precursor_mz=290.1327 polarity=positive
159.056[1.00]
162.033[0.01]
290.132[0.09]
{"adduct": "[M+H]+", "formula": "C15H19N3OS", "fragments": "159.056 C9H7N2O+", "rdbe": "8", "smiles": "c1cccn2c(C)nc(C(=O)N3CCSC(C)(C)C3)c12", "instrument": "Bruker timsTOF Pro 2", "collision_energy": "20 eV", "ccs": "166.7"}
